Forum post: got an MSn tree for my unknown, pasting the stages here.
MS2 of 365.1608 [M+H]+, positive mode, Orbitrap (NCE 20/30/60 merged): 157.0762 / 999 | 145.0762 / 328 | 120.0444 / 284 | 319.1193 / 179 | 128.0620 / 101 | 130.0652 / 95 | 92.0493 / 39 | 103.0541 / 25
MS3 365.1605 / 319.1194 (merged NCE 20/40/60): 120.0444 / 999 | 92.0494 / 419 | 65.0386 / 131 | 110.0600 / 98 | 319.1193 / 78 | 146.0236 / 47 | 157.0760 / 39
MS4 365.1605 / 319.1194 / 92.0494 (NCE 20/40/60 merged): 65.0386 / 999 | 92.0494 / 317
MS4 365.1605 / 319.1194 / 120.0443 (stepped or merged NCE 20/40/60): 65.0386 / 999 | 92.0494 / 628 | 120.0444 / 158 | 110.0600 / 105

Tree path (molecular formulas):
C20H21N4O3+, minus C2H6O gives C18H15N4O2+, minus C12H9N3O2 gives C6H6N+
C20H21N4O3+, minus C2H6O gives C18H15N4O2+, minus C11H9N3O gives C7H6NO+
{"formula": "C20H20N4O3", "name": "Ethyl 4-((4-pyrazol-1-ylphenyl)methylcarbamoylamino)benzoate", "smiles": "CCOC(=O)c1ccc(NC(=O)NCc2ccc(-n3cccn3)cc2)cc1"}
